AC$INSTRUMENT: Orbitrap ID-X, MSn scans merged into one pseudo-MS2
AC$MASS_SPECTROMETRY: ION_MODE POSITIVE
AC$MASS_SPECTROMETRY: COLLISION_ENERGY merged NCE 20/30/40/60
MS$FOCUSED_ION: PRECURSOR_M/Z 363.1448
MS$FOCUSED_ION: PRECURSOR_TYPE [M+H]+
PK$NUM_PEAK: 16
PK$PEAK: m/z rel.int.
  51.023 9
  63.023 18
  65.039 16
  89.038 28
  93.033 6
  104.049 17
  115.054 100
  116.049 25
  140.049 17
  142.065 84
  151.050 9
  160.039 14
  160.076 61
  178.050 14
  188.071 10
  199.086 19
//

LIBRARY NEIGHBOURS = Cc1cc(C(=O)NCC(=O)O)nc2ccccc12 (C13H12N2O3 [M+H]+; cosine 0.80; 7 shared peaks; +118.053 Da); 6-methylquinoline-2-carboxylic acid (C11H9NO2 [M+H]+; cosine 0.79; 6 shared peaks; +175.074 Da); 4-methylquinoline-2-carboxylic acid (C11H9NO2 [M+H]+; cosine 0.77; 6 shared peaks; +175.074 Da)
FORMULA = C20H18N4O3
PRECURSOR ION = C20H19N4O3+
FRAGMENTS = 199.086 C12H11N2O+, 142.065 C10H8N+, 116.049 C8H6N+, 104.049 C7H6N+, 63.023 C5H3+
SMILES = Cc1cc2ccccc2nc1C(=O)N1CC2CC1C2c1ocnc1C(N)=O
